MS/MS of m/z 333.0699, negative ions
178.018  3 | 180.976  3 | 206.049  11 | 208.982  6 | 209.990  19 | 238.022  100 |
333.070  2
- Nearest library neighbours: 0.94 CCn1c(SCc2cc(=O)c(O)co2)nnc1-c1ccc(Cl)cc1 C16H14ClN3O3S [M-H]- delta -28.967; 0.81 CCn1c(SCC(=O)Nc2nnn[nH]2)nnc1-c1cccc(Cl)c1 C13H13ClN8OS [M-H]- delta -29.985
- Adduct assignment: [M-H]-
- Candidate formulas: C14H15ClN6S (+1.3 ppm), C13H17Cl2FN4O (+2.5 ppm), C20H15O3P (+3.9 ppm), C17H19O3PS (-6.2 ppm); 98 CHNOPSFCl formulas within 10 ppm
- what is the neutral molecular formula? C14H15ClN6S
- Composition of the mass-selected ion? C14H14ClN6S-
- Which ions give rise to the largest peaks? 238.022 C10H9ClN3S-, 209.990 C8H5ClN3S-, 208.982 C8H4ClN3S-, 206.049 C10H9ClN3-
- Suggested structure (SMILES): C(CSc1nnc(-c2cccc(Cl)c2)n1CC)c1c[nH]nn1
- So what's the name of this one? 3-(3-chlorophenyl)-4-ethyl-5-{[2-(1H-1,2,3-triazol-4-yl)ethyl]sulfanyl}-4H-1,2,4-triazole
- Which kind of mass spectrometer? Bruker timsTOF Pro 2
- CE: stepped 20/40/60 eV
- Collision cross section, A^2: 175.0
